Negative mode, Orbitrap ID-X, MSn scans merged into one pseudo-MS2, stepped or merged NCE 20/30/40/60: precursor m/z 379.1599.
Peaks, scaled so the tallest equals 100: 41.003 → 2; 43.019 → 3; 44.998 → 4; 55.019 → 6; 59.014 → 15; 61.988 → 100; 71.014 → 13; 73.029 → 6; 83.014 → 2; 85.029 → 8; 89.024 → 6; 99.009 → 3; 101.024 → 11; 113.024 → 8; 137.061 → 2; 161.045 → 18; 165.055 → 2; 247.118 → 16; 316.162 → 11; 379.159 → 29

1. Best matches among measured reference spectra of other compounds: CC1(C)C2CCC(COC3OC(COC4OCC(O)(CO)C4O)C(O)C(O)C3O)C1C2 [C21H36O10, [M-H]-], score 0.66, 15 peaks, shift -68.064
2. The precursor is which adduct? [M-H]-
3. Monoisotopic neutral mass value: 380.1682
4. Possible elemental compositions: C11H22F2N10OS (+1.3 ppm), C16H28O10 (-2.8 ppm), C14H28ClF3N2O4 (-4.7 ppm); 49 CHNOPSFCl formulas within 5 ppm
5. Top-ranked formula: C16H28O10
6. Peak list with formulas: 247.118 C11H19O6-, 161.045 C6H9O5-, 59.014 C2H3O2-
7. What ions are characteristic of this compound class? 113.024 = hexuronic-acid or hexose ring fragment, 59.014 = acetate or sugar cross-ring ion
8. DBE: 3
9. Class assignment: Carbohydrates and carbohydrate conjugates
10. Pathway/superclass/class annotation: Terpenoids / Monoterpenoids / Acyclic monoterpenoids
11. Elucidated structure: C=CC(C)(C)OC1OC(COC2OCC(O)(CO)C2O)C(O)C(O)C1O
12. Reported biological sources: Glehnia littoralis
